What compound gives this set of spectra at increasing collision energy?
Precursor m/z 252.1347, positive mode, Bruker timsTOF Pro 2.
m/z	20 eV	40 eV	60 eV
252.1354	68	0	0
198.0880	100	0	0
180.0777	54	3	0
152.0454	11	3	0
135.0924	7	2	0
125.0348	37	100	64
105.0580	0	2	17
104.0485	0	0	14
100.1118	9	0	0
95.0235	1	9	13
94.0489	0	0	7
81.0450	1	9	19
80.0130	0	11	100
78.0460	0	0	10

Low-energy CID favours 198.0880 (C8H12N3O3+), whereas high-energy CID favours 80.0130 (C4H2NO+).
So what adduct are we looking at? [M+H]+. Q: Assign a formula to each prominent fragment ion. 198.0880 C8H12N3O3+; 180.0777 C8H10N3O2+; 152.0454 C6H6N3O2+; 125.0348 C5H5N2O2+; 105.0580 C7H7N+; 104.0485 C7H6N+; 95.0235 C4H3N2O+; 81.0450 C4H5N2+. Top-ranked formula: C12H17N3O3. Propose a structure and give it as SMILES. CCN(CC1CC1)C(=O)Cn1cc(C(=O)O)cn1. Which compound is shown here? 1-{[(cyclopropylmethyl)(ethyl)carbamoyl]methyl}-1H-pyrazole-4-carboxylic acid.
